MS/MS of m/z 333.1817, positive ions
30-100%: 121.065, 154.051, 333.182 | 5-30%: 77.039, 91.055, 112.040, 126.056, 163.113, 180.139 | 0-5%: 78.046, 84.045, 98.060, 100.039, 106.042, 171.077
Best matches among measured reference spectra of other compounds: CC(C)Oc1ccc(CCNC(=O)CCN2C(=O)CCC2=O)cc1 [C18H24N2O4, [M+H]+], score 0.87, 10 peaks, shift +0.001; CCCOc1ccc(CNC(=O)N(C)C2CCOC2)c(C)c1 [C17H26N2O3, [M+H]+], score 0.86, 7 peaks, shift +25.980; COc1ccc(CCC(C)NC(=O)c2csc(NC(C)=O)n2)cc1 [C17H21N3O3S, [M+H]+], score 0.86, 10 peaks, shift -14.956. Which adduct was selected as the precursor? [M+H]+. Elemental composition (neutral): C18H24N2O4. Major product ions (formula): 180.139 C11H18NO+, 154.051 C7H8NO3+, 121.065 C8H9O+. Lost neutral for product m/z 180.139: C7H7NO3. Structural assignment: COc1ccc(CCC(C)NC(=O)CCN2C(=O)CCC2=O)cc1. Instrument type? Bruker timsTOF Pro 2. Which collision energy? 20/40/60 eV combined. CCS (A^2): 173.5.
